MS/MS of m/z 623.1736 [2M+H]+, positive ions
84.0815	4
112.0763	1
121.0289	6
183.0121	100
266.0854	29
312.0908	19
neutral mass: 311.0827
formula: C14H17NO5S
precursor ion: C28H35N2O10S2+
rdbe: 7
groups: carboxylic acid; amide; sulfone; benzene ring; pyrrolidine
smiles: OC(=O)C1(C)CCN(C(=O)c2ccc(S(C)(=O)=O)cc2)C1
instrument: Bruker timsTOF Pro 2
collision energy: 60 eV
ccs: 230.6
